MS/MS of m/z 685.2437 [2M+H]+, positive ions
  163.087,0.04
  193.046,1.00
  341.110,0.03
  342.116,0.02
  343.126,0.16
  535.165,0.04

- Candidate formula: C19H16F2N2O2
- Top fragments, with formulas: 193.046 C11H7F2O+
- Structural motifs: amide, aniline nitrogen, benzene ring, furan, aryl fluoride
- Best-matching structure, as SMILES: CC(=O)Nc1ccc(NCc2ccc(-c3c(F)cccc3F)o2)cc1
- Which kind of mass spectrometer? Bruker timsTOF Pro 2
- CE: 20 eV
- CCS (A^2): 244.7
